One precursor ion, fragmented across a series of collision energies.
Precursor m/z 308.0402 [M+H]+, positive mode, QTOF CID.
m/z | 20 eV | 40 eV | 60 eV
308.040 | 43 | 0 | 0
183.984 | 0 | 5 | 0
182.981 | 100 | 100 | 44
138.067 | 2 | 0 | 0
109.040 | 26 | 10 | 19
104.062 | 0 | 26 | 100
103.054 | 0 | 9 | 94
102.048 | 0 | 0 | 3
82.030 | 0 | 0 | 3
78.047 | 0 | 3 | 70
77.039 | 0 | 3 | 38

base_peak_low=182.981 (C8H8Br+); base_peak_high=104.062 (C8H8+)
Question: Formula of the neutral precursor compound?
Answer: C13H14BrN3O
Question: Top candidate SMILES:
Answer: Cc1cccc(CNC(=O)c2cnn(C)c2)c1Br
